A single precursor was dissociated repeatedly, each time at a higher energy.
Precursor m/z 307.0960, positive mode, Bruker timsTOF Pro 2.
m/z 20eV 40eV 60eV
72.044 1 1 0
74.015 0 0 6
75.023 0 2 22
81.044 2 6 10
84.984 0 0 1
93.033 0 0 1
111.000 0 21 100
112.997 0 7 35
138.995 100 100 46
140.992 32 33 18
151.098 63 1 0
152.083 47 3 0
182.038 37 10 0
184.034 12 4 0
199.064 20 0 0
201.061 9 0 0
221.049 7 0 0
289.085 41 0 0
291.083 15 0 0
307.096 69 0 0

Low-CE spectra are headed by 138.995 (C7H4ClO+); high-CE spectra are headed by 111.000 (C6H4Cl+).
Q: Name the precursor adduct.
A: [M+H]+
Q: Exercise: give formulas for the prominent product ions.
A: 289.085 C14H14ClN4O+; 199.064 C9H12ClN2O+; 182.038 C9H9ClNO+; 152.083 C7H10N3O+; 151.098 C7H11N4+; 138.995 C7H4ClO+; 111.000 C6H4Cl+; 75.023 C6H3+
Q: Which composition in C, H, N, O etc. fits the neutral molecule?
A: C14H15ClN4O2
Q: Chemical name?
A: N-{2-[(2-chlorophenyl)formamido]ethyl}-2-(1H-pyrazol-1-yl)acetamide
Q: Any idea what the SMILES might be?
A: O=C(Cn1cccn1)NCCNC(=O)c1ccccc1Cl
